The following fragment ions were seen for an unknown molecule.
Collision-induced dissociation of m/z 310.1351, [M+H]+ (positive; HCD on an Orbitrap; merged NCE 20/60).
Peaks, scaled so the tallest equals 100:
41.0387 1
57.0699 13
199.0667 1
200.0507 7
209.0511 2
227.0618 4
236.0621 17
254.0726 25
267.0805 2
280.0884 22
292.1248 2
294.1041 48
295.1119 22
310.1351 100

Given [M+H]+, one obtains M = 310.1351 - 1.0073 = 309.1278 Da.
Accurate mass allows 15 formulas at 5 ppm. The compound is C18H16FN3O (+0.3 ppm, 12 rings plus double bonds).
Proposed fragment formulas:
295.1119 C17H14FN3O+, loss of a methyl radical (CH3)
294.1041 C17H13FN3O+, loss of CH4
280.0884 C16H11FN3O+, loss of C2H6
254.0726 C14H9FN3O+, loss of butene (C4H8)
236.0621 C14H7FN3+, loss of C4H10O
57.0699 C4H9+, loss of C14H8FN3O; butyl cation
Bond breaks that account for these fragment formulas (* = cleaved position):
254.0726 *c1nc2c3cc[nH]c(=O)c3c3cc(F)ccc3c2[nH]1
57.0699 *C(C)(C)C
Chemical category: Organoheterocyclic compounds > Isoquinolines and derivatives > Isoquinolones and derivatives
Output: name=Pyridone 6; formula=C18H16FN3O; smiles=CC(C)(C)c1nc2c3cc[nH]c(=O)c3c3cc(F)ccc3c2[nH]1
